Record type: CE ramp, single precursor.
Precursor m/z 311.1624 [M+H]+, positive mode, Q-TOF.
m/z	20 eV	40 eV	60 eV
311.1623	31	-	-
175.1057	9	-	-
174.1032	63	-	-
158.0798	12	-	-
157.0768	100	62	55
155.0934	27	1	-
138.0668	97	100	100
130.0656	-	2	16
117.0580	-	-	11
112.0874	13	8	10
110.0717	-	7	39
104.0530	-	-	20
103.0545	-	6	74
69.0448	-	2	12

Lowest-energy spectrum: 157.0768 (C10H9N2+) on top. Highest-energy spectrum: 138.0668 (C6H8N3O+) on top.
Question: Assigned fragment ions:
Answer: 174.1032 C10H12N3+, 157.0768 C10H9N2+, 155.0934 C6H11N4O+, 138.0668 C6H8N3O+, 112.0874 C5H10N3+, 110.0717 C5H8N3+, 69.0448 C3H5N2+
Question: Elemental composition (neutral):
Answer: C16H18N6O
Question: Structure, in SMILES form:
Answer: Cc1cc(NC(=O)NCc2ncc(-c3ccccc3)[nH]2)nn1C
